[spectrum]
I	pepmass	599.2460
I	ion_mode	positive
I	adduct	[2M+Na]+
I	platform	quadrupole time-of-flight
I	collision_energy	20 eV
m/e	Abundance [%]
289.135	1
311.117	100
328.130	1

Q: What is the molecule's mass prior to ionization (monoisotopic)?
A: 288.1274
Q: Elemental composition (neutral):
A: C16H17FN2O2
Q: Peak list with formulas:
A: 311.117 C16H17FN2NaO2+
